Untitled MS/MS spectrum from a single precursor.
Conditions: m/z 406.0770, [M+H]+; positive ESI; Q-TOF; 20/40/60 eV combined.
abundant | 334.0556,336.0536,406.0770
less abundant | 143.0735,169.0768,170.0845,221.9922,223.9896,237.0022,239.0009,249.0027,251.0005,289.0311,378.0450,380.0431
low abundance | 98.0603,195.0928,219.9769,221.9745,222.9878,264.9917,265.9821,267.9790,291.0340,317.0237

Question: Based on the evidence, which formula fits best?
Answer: C18H20BrN3O3
Question: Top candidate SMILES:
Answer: CCOC(=O)c1cnc2c(C)cc(Br)cc2c1N1CCC(C(N)=O)C1
